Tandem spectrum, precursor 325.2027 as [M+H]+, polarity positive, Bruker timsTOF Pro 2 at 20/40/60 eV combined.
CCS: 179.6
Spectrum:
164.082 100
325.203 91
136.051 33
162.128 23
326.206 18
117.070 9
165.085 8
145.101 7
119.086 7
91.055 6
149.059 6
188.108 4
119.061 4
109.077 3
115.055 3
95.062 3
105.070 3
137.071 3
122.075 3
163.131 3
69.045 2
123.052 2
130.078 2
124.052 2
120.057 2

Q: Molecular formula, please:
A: C19H24N4O
Q: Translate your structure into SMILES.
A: Cn1cc(NC(=O)N2CCCc3ccccc3CC2)c(C2CC2)n1
Q: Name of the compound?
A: N-(3-cyclopropyl-1-methyl-1H-pyrazol-4-yl)-1,2,3,4,5,6-hexahydro-3-benzazocine-3-carboxamide
